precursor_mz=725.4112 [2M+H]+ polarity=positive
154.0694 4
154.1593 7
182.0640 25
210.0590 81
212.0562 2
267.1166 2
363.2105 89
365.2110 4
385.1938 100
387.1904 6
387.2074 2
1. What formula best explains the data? C20H30N2O2S
2. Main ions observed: 210.0590 C10H12NO2S+; 182.0640 C9H12NOS+; 154.1593 C10H20N+
3. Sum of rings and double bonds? 7
4. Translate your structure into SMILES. CC1CCC(N(C(=O)Cn2c3c(sc2=O)CCCCC3)C2CC2)CC1
5. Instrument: Bruker timsTOF Pro 2
6. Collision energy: 20/40/60 eV combined
7. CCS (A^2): 271.4
